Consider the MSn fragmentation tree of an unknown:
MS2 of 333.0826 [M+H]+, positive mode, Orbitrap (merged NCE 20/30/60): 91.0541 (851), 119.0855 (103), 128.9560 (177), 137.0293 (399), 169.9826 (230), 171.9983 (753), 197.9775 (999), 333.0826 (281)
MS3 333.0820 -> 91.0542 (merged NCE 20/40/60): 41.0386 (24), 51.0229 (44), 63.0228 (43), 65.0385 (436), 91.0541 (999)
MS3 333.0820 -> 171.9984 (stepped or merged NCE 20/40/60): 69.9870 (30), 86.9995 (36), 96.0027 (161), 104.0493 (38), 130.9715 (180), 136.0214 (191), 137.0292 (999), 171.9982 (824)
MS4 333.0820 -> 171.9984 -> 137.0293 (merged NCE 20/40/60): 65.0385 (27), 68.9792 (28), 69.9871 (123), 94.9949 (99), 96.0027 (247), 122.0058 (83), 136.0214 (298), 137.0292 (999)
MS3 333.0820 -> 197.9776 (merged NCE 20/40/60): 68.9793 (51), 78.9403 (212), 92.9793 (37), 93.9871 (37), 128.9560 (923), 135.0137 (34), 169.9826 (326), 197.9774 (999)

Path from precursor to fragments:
C17H18ClN2OS+ -(C10H11ClN2OS)-> C7H7+
C17H18ClN2OS+ -(C10H11NO)-> C7H7ClNS+ -(Cl)-> C7H7NS+
C17H18ClN2OS+ -(C9H13N)-> C8H5ClNOS+
Which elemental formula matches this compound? C17H17ClN2OS
In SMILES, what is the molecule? CC(CNC(=O)c1cc2sc(Cl)cc2n1C)c1ccccc1
